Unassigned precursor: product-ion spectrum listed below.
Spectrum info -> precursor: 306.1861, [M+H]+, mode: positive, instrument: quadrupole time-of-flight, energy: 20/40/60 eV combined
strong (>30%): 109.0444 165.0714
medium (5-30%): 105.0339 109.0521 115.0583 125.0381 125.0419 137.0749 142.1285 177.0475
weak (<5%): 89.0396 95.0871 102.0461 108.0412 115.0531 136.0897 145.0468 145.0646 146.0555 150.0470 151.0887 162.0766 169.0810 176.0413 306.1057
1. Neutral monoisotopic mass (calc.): 305.1791
2. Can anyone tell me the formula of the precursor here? C18H25FNO2+
3. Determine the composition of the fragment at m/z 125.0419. C7H6FO+
4. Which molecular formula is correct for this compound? C18H24FNO2
5. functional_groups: secondary amine; benzene ring; aryl fluoride
6. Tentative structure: Fc1ccc2c(c1)OCCCC2NC1CC2(CCOCC2)C1
7. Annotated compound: 8-fluoro-N-{7-oxaspiro[3.5]nonan-2-yl}-2,3,4,5-tetrahydro-1-benzoxepin-5-amine
